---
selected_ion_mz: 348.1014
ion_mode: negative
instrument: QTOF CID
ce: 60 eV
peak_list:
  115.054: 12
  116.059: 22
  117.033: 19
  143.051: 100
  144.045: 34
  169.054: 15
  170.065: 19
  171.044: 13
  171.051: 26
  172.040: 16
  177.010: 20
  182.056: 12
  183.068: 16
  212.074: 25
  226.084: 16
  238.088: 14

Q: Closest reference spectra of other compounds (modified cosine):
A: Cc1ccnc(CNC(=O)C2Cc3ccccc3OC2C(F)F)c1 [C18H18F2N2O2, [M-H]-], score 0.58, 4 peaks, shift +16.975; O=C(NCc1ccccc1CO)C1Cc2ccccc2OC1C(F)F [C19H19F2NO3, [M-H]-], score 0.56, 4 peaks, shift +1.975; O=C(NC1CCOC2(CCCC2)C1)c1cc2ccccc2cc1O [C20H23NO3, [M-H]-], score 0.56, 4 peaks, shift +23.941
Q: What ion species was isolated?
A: [M-H]-
Q: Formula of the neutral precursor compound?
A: C18H20ClNO4
Q: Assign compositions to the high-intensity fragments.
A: 177.010 C10H6ClO-, 144.045 C9H6NO-, 117.033 C8H5O-
Q: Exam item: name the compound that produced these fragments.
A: 9-chloro-N-[1-(oxan-4-yl)prop-2-yn-1-yl]-3,4-dihydro-2H-1,5-benzodioxepine-7-carboxamide
Q: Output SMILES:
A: C#CC(NC(=O)c1cc(Cl)c2c(c1)OCCCO2)C1CCOCC1
